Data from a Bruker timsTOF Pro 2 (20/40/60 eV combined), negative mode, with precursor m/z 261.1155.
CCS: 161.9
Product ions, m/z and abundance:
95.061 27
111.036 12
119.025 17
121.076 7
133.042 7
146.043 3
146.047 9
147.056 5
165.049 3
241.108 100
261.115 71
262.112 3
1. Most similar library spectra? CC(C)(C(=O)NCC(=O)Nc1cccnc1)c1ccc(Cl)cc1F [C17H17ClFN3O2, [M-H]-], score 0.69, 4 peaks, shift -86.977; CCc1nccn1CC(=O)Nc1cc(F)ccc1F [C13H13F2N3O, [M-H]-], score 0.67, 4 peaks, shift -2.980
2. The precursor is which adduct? [M-H]-
3. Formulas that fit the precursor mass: C13H15FN4O (-0.8 ppm), C16H14N4 (+3.5 ppm), C13H18N4S (-9.3 ppm); 16 CHNOPSFCl formulas within 10 ppm
4. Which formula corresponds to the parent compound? C13H15FN4O
5. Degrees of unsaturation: 8
6. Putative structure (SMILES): N(C(=O)C(C)n1nc(C)cc1C)c1ccncc1F
